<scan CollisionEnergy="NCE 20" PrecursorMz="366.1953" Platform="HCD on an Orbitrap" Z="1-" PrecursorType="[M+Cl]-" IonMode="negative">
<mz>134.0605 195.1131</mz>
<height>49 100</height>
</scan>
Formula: C19H29N3O2. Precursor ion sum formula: C19H29ClN3O2-. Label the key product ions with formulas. 195.1131 C10H15N2O2-, 134.0605 C8H8NO-. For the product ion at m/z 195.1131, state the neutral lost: C9H14ClN. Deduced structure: CC(C)c1ccc(NC(=O)CCC(=O)NCCN2CCCC2)cc1.
